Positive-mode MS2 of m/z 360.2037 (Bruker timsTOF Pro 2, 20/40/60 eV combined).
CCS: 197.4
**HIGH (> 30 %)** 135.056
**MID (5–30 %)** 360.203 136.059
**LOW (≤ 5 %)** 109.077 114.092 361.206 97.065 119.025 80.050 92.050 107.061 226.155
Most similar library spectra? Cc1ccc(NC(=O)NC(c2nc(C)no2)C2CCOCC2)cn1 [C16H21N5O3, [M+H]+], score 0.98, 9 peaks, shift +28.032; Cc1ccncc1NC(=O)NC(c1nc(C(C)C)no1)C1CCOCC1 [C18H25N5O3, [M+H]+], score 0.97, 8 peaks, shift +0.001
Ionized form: [M+H]+
Provide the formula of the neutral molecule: C18H25N5O3
Top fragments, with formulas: 135.056 C7H7N2O+, 114.092 C6H12NO+, 109.077 C6H9N2+
Structure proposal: Cc1ccc(NC(=O)NC(c2nc(C(C)C)no2)C2CCOCC2)cn1
